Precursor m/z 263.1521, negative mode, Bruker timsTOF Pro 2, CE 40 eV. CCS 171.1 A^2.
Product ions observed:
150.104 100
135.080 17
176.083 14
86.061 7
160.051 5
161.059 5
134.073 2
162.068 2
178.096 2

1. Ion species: [M-H]-
2. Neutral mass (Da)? 264.1586
3. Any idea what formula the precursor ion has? C13H19N4O2-
4. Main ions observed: 176.083 C9H10N3O-; 150.104 C8H12N3-; 86.061 C4H8NO-
5. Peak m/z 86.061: C4H8NO-
6. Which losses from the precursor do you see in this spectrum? C4H9NO (morpholine) to 176.083
7. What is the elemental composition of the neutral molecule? C13H20N4O2
8. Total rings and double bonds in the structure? 6
9. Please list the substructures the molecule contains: urea; morpholine; pyrimidine
10. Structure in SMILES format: CC(C)(C)c1ncc(NC(=O)N2CCOCC2)cn1
11. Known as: N-(2-tert-butylpyrimidin-5-yl)morpholine-4-carboxamide
